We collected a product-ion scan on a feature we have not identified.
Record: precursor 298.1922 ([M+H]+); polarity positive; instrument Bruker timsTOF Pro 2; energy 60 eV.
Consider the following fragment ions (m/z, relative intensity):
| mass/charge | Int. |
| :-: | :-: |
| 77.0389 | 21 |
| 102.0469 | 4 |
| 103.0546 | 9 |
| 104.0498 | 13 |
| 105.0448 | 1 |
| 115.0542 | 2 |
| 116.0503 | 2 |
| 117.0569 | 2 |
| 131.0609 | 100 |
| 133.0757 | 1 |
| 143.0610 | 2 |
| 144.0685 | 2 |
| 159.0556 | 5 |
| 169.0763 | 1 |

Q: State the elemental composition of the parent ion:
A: C18H24N3O+
Q: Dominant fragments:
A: 131.0609 C8H7N2+; 104.0498 C7H6N+; 77.0389 C6H5+
Q: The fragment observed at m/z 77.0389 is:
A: C6H5+
Q: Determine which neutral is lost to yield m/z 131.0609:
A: C10H17NO
Q: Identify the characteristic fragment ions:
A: 77.0389 = phenyl
Q: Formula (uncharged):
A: C18H23N3O
Q: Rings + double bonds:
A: 9
Q: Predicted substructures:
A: amide; benzene ring; pyrazole
Q: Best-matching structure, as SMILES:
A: O=C(Cc1ccc2cn[nH]c2c1)N(CC1CCC1)CC1CC1
